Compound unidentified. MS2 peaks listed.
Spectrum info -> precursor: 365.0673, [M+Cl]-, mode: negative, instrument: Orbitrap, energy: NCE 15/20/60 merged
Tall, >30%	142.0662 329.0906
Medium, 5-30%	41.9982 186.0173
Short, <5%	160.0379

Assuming [M+Cl]-, what neutral mass results? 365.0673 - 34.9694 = 330.0979 Da.
Taking C18H13F3N2O from the 35 candidates at 5 ppm (-0.3 ppm error, RDBE 12).
Can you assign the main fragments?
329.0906 C18H12F3N2O-, loss of hydrogen chloride (ClH)
186.0173 C8H3F3NO-, loss of C10H10ClN
160.0379 C7H5F3N-, loss of C11H8ClNO
142.0662 C10H8N-, loss of C8H5ClF3NO
41.9982 CNO-, loss of C17H13ClF3N; cyanate
Suggested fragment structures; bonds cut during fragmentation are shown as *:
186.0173 *C(=O)Nc1ccc(C(F)(F)F)cc1
160.0379 *Nc1ccc(C(F)(F)F)cc1
142.0662 *c1cc2ccccc2nc1C
Our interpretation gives 2-methyl-N-[4-(trifluoromethyl)phenyl]-3-quinolinecarboxamide (C18H13F3N2O): O=C(Nc1ccc(C(F)(F)F)cc1)c1cc2ccccc2nc1C
